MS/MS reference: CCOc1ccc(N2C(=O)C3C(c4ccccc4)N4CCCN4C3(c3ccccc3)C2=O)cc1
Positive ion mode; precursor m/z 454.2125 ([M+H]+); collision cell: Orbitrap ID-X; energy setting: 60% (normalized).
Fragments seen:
mz,intensity,formula
133.0760,100,C8H9N2+
115.0542,93,C9H7+
161.1073,76,C10H13N2+
116.0495,15,C8H6N+
131.0491,14,C9H7O+
191.0856,9,C15H11+
104.0494,9,C7H6N+
159.0441,8,C10H7O2+
143.0492,8,C10H7O+
108.0444,6,C6H6NO+
250.0862,5,C16H12NO2+
91.0542,5,C7H7+
193.1012,5,C15H13+
132.0808,5,C9H10N+
103.0542,4,C8H7+
105.0334,4,C7H5O+
178.0779,4,
136.0758,3,C8H10NO+
222.0915,3,C15H12NO+
71.0603,3,C3H7N2+
